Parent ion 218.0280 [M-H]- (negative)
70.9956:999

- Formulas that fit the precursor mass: C11H9NO2S (-0.6 ppm), C9H3F2N5 (-1.7 ppm), C6H12F3NS2 (-4.8 ppm); 6 CHNOPSFCl formulas within 5 ppm
- Neutral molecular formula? C11H9NO2S
- Can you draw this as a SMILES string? Cc1nc(-c2ccccc2)sc1C(=O)O
- Instrument: Orbitrap ID-X
- Which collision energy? NCE 60
